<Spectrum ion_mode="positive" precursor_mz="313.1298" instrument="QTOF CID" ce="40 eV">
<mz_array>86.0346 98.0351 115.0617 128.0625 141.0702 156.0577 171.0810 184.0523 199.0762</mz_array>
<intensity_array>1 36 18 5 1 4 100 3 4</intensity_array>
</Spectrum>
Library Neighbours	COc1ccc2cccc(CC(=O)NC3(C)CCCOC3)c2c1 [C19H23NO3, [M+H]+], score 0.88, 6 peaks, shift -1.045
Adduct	[M+H]+
Neutral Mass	312.1222
Formula	C16H16N4O3
Precursor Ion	C16H17N4O3+
Rdbe	11
Smiles	COc1ccc2cccc(CC(=O)NCc3n[nH]c(=O)[nH]3)c2c1
